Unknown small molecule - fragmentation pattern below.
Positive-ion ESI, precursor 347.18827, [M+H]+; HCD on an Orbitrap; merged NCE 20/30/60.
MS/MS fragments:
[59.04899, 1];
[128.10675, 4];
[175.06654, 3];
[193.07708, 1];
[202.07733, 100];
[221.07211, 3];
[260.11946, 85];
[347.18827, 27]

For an [M+H]+ ion, the uncharged species has mass 347.18827 - 1.0073 = 346.1810 Da.
19 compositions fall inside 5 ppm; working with C18H23FN4O2 (+1.4 ppm; RDBE 9).
Major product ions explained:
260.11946 C14H15FN3O+, loss of morpholine (C4H9NO)
202.07733 C11H9FN3+, loss of C7H15NO2
128.10675 C7H14NO+, loss of C11H10FN3O
Structural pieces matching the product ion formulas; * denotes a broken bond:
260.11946 *CC(C)NC(=O)c1cc(F)cc2nc(C)c(C)nc12
128.10675 *C(C)CN1CCOCC1
Verdict: c1(C)nc2cc(F)cc(C(=O)NC(C)CN3CCOCC3)c2nc1C (formula C18H23FN4O2).
Isomeric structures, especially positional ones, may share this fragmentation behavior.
